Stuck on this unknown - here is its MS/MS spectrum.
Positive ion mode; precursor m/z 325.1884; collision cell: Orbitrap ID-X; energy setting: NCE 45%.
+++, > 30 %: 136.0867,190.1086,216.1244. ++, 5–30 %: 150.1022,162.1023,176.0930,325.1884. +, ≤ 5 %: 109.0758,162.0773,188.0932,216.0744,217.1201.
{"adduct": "[M+H]+", "neutral_mass": "324.1811", "formula": "C16H20N8", "smiles": "CCn1cnc2c(N3CCN(c4ccnc(C)n4)CC3)ncnc21"}
